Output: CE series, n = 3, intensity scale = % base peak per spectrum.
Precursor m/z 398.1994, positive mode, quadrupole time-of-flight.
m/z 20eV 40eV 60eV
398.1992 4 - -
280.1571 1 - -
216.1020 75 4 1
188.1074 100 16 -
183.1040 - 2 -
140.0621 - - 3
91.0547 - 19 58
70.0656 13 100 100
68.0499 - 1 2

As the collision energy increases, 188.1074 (C12H14NO+) gives way to 70.0656 (C4H8N+) as the dominant ion.
What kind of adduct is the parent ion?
[M+H]+
Identify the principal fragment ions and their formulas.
216.1020 C13H14NO2+; 188.1074 C12H14NO+; 91.0547 C7H7+; 70.0656 C4H8N+
Anyone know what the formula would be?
C21H24FN5O2
Putative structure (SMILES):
O=C(Cc1ccccc1)N1CCCC1C(=O)N1CCN(c2ncc(F)cn2)CC1
